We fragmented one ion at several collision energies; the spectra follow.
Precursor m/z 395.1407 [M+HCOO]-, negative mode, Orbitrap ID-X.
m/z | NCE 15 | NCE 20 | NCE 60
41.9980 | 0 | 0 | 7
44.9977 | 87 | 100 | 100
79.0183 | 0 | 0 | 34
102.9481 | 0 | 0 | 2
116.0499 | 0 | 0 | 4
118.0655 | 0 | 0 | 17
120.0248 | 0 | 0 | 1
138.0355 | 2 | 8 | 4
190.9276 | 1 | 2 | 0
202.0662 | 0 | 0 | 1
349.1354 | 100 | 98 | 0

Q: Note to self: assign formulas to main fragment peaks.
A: 349.1354 C21H18FN2O2-; 118.0655 C8H8N-; 79.0183 C5H3O-
Q: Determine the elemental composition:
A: C21H19FN2O2
Q: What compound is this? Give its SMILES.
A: O=C(NCC(c1ccco1)N1CCc2ccccc21)c1cccc(F)c1
